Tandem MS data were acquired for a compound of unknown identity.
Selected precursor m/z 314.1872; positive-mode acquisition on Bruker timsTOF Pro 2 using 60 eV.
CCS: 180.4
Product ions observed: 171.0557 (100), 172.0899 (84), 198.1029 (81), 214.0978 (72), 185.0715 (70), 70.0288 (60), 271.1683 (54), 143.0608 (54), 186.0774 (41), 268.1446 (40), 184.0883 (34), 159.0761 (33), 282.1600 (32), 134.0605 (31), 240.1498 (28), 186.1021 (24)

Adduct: [M+H]+
Formula: C18H23N3O2
Rdbe: 9
Groups: alcohol, methoxy, aniline nitrogen, benzene ring, piperidine, pyrimidine
Name: {1-[2-(4-methoxyphenyl)pyrimidin-4-yl]-4-methylpiperidin-4-yl}methanol
Smiles: COc1ccc(-c2nccc(N3CCC(C)(CO)CC3)n2)cc1
